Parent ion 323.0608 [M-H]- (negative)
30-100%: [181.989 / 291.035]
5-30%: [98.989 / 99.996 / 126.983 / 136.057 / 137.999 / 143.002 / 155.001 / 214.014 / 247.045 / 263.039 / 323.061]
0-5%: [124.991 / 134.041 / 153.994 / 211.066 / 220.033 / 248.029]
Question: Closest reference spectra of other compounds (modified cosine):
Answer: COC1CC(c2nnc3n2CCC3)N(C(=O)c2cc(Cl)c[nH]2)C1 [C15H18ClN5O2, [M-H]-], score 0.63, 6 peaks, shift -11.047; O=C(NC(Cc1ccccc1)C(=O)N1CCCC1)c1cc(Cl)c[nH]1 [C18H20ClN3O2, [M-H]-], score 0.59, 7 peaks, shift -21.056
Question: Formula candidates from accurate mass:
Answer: C15H14ClFN2O3 (+1.2 ppm), C11H18ClF4O2P (+3.6 ppm), C9H17N4O5PS (+7.2 ppm); 89 CHNOPSFCl formulas within 10 ppm
Question: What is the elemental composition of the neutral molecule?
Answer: C15H14ClFN2O3
Question: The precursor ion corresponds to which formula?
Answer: C15H13ClFN2O3-
Question: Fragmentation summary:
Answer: 291.035 C14H9ClFN2O2-; 247.045 C13H9ClFN2-; 181.989 C7H3ClN2O2-
Question: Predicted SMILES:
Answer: COC(=O)C(Cc1ccc(F)cc1)NC(=O)c1cc(Cl)c[nH]1
Question: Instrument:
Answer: Bruker timsTOF Pro 2
Question: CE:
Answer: 20/40/60 eV combined
Question: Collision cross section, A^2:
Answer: 175.1
